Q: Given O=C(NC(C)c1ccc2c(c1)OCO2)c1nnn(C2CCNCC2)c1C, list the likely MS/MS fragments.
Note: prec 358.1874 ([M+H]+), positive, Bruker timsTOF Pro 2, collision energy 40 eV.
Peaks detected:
+ (0-5%) | 108.081 [C7H10N+], 122.097 [C8H12N+], 137.108, 161.060 [C10H9O2+], 165.102, 202.086, 204.066, 230.082, 258.113
++ (5-30%) | 82.065 [C5H8N+], 91.054 [C7H7+], 119.049 [C8H7O+], 136.076 [C8H10NO+], 149.024, 153.126, 176.071 [C10H10NO2+]
+++ (30-100%) | 84.081 [C5H10N+], 149.060 [C9H9O2+]
Ion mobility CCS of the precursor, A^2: 202.4
